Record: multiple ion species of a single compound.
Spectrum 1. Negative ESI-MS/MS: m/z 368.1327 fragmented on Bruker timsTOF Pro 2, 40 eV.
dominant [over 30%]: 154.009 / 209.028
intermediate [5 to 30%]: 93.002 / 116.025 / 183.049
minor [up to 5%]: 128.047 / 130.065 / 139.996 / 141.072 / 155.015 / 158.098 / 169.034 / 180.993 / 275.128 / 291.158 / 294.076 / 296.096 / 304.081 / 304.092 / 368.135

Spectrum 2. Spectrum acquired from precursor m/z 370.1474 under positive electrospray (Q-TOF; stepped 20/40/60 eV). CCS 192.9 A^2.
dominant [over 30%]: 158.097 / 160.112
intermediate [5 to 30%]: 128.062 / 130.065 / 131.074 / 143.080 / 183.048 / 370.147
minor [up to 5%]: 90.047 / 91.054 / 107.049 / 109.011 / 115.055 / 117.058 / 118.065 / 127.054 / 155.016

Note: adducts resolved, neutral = 369.1400 from 368.1327 as [M-H]-; 369.1401 from 370.1474 as [M+H]+.
State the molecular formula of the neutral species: C21H23NO3S
Note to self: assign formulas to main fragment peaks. from the [M+H]+ precursor, 183.048 C9H11O2S+; 160.112 C11H14N+; 158.097 C11H12N+; 130.065 C9H8N+; 128.062 C10H8+
Putative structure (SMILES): CCS(=O)(=O)c1cccc(CC(=O)N2Cc3ccccc3C3(CC3)C2)c1
